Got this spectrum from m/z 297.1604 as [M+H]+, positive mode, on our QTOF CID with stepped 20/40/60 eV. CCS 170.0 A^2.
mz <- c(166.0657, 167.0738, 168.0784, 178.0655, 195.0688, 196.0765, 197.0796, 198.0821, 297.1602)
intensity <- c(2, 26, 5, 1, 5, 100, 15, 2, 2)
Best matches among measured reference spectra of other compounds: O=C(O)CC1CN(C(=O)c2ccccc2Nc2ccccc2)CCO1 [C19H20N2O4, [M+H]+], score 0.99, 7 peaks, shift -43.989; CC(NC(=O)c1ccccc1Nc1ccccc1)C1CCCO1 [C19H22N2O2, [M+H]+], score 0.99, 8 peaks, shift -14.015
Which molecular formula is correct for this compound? C18H20N2O2
Fragment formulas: 196.0765 C13H10NO+, 195.0688 C13H9NO+, 167.0738 C12H9N+
What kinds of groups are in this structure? amide, aniline nitrogen, benzene ring
In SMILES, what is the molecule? O=C(NCC1CCCO1)c1ccccc1Nc1ccccc1
Putative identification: N-[(oxolan-2-yl)methyl]-2-(phenylamino)benzamide
